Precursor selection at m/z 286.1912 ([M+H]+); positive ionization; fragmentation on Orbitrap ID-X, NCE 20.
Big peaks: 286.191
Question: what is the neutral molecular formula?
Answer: C17H23N3O
Question: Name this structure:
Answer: N-{1-azabicyclo[2.2.2]octan-3-yl}-1,2,3,4-tetrahydroquinoline-4-carboxamide
Question: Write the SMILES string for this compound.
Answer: O=C(NC1CN2CCC1CC2)C1CCNc2ccccc21
